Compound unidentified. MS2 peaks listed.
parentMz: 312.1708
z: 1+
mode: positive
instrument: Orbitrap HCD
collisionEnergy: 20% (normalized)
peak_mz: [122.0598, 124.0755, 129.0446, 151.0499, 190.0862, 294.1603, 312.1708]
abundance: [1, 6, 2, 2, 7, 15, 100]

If [M+H]+ is correct, the neutral compound is 312.1708 - 1.0073 = 311.1635 Da.
Searched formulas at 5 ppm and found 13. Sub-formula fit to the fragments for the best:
C9H23FN7O2P +0.1 ppm, 83%
C18H21N3O2 +0.5 ppm, 100%
C8H19F2N9O2 +1.8 ppm, 83%
C15H22FN3O3 -3.2 ppm, 94%
C16H26NO3P -4.8 ppm, 87%
Fragments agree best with C18H21N3O2, which has 10 rings plus double bonds and a +0.5 ppm error.
Main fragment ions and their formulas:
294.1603 C18H20N3O+, loss of water (H2O)
190.0862 C11H12NO2+, loss of C7H10N2
Structure: Cc1cc(C)nc(NC(=O)c2ccc(C(=O)NC(C)C)cc2)c1 (C18H21N3O2).
